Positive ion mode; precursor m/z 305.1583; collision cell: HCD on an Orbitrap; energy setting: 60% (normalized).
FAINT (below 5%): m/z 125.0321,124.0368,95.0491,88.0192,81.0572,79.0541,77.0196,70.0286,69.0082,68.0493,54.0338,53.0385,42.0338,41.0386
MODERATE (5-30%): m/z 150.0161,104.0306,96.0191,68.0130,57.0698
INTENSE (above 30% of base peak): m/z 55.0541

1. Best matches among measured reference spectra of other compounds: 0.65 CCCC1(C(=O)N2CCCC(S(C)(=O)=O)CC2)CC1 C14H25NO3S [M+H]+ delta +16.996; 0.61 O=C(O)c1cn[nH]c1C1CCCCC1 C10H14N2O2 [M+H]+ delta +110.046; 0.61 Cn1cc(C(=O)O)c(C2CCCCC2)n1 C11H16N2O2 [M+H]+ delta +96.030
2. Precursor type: [M+H]+
3. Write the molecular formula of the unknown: C13H19F3N4O
4. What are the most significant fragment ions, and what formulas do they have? 150.0161 C5H3F3NO+; 57.0698 C4H9+; 55.0541 C4H7+
5. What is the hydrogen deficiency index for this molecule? 5
6. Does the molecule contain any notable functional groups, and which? amide, trifluoromethyl
7. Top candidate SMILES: C(N(C(=O)c1cn(C(C)(C)C)nn1)C1CCC1)C(F)(F)F
